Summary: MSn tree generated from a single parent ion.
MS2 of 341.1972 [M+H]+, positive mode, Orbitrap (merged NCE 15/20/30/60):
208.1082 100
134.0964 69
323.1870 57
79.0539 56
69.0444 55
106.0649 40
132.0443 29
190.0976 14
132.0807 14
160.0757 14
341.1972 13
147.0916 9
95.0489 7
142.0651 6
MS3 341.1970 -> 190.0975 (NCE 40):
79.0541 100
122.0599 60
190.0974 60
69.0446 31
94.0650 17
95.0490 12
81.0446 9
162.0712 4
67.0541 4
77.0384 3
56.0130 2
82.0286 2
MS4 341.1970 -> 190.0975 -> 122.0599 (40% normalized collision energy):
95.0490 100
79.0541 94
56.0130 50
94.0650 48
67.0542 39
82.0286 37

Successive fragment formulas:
C19H25N4O2+ -(C9H13NO)-> C10H12N3O+ -(C3H4N2)-> C7H8NO+
formula	C19H24N4O2
smiles	O=C(NC1CC(Cn2cccn2)CC1O)N1CCCc2ccccc21
